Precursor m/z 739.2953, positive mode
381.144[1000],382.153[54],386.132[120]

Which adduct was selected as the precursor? [2M+Na]+. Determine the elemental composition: C19H22N2O5. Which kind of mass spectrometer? Bruker timsTOF Pro 2. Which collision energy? 40 eV. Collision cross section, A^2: 272.0.
